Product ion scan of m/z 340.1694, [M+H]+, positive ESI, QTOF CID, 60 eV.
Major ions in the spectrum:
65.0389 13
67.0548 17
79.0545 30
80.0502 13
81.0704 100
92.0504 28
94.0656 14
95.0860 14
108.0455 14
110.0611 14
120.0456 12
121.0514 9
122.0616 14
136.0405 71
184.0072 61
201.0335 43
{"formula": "C16H25N3O3S", "name": "5-(2-cyclopentylpyrrolidine-1-carbonyl)-2,4-dimethyl-1H-pyrrole-3-sulfonamide", "smiles": "Cc1[nH]c(C(=O)N2CCCC2C2CCCC2)c(C)c1S(N)(=O)=O"}
